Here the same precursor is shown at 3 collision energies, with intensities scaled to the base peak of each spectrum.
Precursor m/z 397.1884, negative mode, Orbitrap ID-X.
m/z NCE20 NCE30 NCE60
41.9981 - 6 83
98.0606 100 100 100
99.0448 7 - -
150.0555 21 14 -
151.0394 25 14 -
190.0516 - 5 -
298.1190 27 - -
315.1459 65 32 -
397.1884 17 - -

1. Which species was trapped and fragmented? [M-H]-
2. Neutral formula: C21H26N4O4
3. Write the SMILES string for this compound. COc1cccc(C(=O)NCC(=O)N2CCCCC2c2nnc(C3CCC3)o2)c1
